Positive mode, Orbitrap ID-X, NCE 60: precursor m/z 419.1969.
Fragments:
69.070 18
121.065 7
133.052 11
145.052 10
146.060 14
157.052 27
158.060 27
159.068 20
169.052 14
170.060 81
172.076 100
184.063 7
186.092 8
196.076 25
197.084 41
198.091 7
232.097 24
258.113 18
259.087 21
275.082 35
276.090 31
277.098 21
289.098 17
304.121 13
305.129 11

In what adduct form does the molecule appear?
[M+H]+
Determine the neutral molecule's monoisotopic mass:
418.1893
Annotate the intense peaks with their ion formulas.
197.084 C13H11NO+, 172.076 C11H10NO+, 170.060 C11H8NO+
Formula:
C25H26N2O4
Double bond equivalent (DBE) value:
14
Which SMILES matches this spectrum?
CCN1C(=CC=Cc2oc3ccccc3[n+]2CCCCCC(=O)[O-])Oc2ccccc21
Compound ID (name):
CY2
